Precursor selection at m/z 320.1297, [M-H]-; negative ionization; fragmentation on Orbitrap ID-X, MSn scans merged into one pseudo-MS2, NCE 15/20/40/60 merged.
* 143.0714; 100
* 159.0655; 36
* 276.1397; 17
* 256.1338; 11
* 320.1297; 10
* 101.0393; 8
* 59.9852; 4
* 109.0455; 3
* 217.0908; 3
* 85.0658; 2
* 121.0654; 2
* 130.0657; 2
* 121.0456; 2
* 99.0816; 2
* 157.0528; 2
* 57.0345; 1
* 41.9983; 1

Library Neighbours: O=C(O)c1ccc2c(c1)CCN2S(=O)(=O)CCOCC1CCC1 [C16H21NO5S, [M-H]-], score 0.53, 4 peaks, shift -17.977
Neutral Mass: 321.1376
Formula: C17H20FNO4
Smiles: CC1(C(=O)N2CCc3cc(F)c(C(=O)O)cc3C2)CCCOC1
